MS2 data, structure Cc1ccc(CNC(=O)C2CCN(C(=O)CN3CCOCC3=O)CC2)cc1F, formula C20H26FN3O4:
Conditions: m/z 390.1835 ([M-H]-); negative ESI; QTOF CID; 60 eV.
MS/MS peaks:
strong (>30%): 74.0255 [C2H4NO2-] 78.0383 89.0411 93.0360 100.0411 [C4H6NO2-] 109.0470 [C7H6F-] 247.1245 249.1380 249.1445
medium (5-30%): 78.0342 [C5H4N-] 82.0293 [C4H4NO-] 108.0470 114.0189 [C4H4NO3-] 125.0716 [C6H9N2O-] 220.1153 [C13H15FNO-] 263.1607
